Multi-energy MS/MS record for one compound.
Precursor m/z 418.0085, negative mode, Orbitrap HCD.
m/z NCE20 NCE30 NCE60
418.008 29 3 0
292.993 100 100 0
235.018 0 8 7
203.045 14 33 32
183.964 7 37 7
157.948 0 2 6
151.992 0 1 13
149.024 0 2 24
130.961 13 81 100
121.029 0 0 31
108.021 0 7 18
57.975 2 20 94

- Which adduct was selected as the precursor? [M-H]-
- Fragment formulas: 183.964 C5H2N3OS2-; 121.029 C7H5O2-
- Formula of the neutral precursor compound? C18H14ClN3O3S2
- 2D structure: O=C(Nc1nnc(SCc2ccccc2Cl)s1)C1COc2ccccc2O1
- Record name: N-{5-[(2-chlorobenzyl)sulfanyl]-1,3,4-thiadiazol-2-yl}-2,3-dihydro-1,4-benzodioxine-2-carboxamide
